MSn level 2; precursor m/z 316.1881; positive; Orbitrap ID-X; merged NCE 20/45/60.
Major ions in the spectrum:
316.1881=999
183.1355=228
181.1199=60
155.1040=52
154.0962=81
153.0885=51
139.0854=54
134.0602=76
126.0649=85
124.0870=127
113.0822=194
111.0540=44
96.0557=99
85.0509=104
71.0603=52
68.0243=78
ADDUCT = [M+H]+
NEUTRAL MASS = 315.1808
PRECURSOR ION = C15H22N7O+
FRAGMENTS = 183.1355 C7H15N6+; 181.1199 C7H13N6+; 155.1040 C5H11N6+; 154.0962 C5H10N6+; 153.0885 C5H9N6+; 139.0854 C5H9N5+; 134.0602 C8H8NO+
FORMULA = C15H21N7O
RDBE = 9
GROUPS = methoxy; benzene ring
SMILES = CCNc1nc(NCC)nc(NN=Cc2ccc(OC)cc2)n1
